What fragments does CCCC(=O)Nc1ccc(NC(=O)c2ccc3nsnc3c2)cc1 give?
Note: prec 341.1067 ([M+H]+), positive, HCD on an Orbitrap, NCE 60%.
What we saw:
dominant [> 30 %]: 162.996
intermediate [5–30 %]: 107.060, 135.001, 137.016
minor [≤ 5 %]: 41.038, 43.054, 71.049, 108.068, 110.060, 153.011, 253.054, 271.065
